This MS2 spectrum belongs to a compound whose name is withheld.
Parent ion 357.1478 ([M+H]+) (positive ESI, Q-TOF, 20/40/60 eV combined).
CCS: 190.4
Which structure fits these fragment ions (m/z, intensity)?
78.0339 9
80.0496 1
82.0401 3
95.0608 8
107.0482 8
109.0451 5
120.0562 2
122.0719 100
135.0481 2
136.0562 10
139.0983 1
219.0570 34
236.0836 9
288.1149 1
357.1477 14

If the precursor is [M+H]+, then M = 357.1478 - 1.0073 = 356.1405 Da.
Of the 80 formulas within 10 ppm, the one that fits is C17H17FN6O2 (+2.3 ppm, RDBE 12).
Interpreting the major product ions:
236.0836 C11H11FN3O2+, loss of C6H7N3
219.0570 C11H8FN2O2+, loss of C6H10N4
109.0451 C7H6F+, loss of C10H12N6O2; fluorobenzyl
78.0339 C5H4N+, loss of C12H14FN5O2
Candidate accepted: Cc1cc(F)ccc1-n1cc(O)c(C(=O)NC2(c3nnc[nH]3)CCC2)n1, C17H17FN6O2.
